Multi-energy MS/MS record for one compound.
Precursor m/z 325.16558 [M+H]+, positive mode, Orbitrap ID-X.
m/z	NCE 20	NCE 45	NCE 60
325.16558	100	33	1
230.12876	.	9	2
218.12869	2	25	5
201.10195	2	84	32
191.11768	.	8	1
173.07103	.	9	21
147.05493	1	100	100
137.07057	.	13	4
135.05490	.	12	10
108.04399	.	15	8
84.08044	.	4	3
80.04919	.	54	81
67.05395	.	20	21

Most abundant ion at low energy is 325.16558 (C18H21N4O2+); at high energy it is 147.05493 (C8H7N2O+).
FRAGMENTS	218.12869 C12H16N3O+, 201.10195 C12H13N2O+, 173.07103 C10H9N2O+, 147.05493 C8H7N2O+, 137.07057 C7H9N2O+, 135.05490 C7H7N2O+, 108.04399 C6H6NO+, 80.04919 C5H6N+
FORMULA	C18H20N4O2
SMILES	c1ccc2nc(N3CCCC3CNC(=O)Cn3cccc3)oc2c1
